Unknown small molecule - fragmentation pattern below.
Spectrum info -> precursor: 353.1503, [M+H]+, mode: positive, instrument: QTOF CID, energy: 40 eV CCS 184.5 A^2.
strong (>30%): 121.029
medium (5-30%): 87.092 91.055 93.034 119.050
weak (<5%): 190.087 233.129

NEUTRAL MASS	352.1423
PRECURSOR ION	C20H21N2O4+
FRAGMENTS	121.029 C7H5O2+; 119.050 C8H7O+; 93.034 C6H5O+; 91.055 C7H7+; 87.092 C4H11N2+
DIAGNOSTIC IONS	91.055 = benzyl/tropylium
FORMULA	C20H20N2O4
RDBE	12
GROUPS	amide; phenol; benzene ring; piperazine
SMILES	O=C(c1ccc(O)cc1)N1CCN(C(=O)C2COc3ccccc32)CC1
NAME	4-[4-(2,3-dihydro-1-benzofuran-3-carbonyl)piperazine-1-carbonyl]phenol
